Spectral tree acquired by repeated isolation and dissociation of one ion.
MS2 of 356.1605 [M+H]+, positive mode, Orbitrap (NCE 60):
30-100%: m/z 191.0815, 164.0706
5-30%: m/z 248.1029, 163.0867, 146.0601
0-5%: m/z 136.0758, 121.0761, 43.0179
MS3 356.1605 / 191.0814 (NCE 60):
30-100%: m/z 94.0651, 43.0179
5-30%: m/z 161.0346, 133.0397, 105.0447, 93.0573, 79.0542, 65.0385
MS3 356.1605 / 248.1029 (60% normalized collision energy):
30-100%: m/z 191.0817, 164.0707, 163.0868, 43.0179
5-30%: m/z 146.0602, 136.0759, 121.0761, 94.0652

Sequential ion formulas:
C19H22N3O4+, minus C9H11NO2 gives C10H11N2O2+
C19H22N3O4+, minus C7H8O gives C12H14N3O3+
Deduce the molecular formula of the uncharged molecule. C19H21N3O4. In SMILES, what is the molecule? c1(=O)c2c(n(C)c(=O)n1C)NC(C)C(C(C)=O)=C2c1ccc(OC)cc1.
